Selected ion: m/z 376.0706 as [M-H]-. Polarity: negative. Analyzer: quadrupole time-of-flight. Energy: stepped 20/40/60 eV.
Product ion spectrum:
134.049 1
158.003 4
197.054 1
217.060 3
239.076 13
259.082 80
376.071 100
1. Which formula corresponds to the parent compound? C13H14F3N5O3S
2. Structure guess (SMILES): COC(=O)c1nsc(NC(=O)Cc2c(C)nn(CC(F)(F)F)c2C)n1
